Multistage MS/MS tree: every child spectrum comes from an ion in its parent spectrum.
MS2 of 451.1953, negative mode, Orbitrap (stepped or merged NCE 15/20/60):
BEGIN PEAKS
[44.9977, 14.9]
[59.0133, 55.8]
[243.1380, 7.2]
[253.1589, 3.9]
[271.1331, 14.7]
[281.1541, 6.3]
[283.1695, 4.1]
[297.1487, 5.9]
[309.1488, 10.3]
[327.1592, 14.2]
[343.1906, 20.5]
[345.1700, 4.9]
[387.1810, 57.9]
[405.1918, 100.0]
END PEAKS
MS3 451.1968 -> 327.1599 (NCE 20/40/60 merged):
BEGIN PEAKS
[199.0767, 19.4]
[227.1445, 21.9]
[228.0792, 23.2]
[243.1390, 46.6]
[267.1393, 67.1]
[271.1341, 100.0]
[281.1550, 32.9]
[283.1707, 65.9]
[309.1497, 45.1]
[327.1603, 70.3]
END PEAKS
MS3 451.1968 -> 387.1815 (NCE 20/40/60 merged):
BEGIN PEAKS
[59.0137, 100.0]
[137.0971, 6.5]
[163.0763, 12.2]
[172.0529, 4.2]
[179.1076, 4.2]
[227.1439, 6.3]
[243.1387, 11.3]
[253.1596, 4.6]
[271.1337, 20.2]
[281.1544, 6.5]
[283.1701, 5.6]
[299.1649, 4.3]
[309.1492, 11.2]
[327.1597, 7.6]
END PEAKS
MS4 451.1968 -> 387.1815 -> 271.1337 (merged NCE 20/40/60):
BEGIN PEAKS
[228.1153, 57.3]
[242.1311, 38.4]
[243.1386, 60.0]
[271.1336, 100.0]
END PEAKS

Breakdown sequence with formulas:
C23H31O9- -(C3H8O5)-> C20H23O4-
C23H31O9- -(CH4O3)-> C22H27O6- -(C5H8O3)-> C17H19O3-
adduct	[M+HCOO]-
formula	C22H30O7
smiles	C=C1C(=O)C23C(O)C1CCC2C12COC3(O)C(O)C1C(C)(C)CCC2OC(C)=O
name	Lasiokaurin
